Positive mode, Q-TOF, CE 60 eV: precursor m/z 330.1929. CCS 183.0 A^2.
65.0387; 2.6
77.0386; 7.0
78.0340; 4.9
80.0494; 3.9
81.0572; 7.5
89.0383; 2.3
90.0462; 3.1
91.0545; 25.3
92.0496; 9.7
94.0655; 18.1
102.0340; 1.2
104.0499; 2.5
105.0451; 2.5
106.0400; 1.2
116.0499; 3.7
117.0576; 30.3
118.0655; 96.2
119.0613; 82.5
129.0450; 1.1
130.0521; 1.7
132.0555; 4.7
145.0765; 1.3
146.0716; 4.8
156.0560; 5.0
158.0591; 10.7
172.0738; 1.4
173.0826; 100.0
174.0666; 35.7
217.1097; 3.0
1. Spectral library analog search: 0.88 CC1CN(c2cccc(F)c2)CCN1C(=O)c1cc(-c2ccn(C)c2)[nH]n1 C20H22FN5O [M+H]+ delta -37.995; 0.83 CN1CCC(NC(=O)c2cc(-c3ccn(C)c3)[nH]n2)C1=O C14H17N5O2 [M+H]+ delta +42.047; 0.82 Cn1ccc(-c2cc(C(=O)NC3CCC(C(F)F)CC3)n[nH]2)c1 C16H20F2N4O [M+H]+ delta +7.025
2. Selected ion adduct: [M+H]+
3. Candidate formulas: C17H23N5O2 (+1.4 ppm), C11H29Cl2N7 (-1.6 ppm), C17H31NOS2 (+2.8 ppm); 26 CHNOPSFCl formulas within 10 ppm
4. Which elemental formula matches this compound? C17H23N5O2
5. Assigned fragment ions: 174.0666 C9H8N3O+, 173.0826 C9H9N4+, 156.0560 C9H6N3+, 119.0613 C7H7N2+, 94.0655 C6H8N+, 92.0496 C6H6N+, 81.0572 C5H7N+, 77.0386 C6H5+
6. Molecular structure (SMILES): CC(C)CC1C(=O)NCCN1C(=O)c1cc(-c2ccn(C)c2)[nH]n1
